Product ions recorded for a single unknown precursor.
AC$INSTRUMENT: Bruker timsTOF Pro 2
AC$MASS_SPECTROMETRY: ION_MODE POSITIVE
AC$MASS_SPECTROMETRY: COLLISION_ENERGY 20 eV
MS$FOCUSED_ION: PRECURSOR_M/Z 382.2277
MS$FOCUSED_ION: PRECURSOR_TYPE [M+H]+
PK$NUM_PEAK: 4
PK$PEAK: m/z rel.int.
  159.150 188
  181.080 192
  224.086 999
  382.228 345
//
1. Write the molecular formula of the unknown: C18H31N5O2S
2. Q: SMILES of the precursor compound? CC(O)CN1CCN(C(=O)NCCc2csc(N3CCCC3)n2)CC1C
